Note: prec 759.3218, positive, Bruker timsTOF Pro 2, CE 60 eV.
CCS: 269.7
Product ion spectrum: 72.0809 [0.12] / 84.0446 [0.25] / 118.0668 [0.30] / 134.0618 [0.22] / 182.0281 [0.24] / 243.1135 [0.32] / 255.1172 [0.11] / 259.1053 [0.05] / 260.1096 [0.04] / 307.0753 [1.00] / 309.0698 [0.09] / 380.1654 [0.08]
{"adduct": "[2M+H]+", "formula": "C18H25N3O4S", "groups": "amide, lactam, sulfonamide, benzene ring", "smiles": "CCN(CC)S(=O)(=O)c1ccc2c(c1)CCN2C(=O)CC1CCC(=O)N1"}
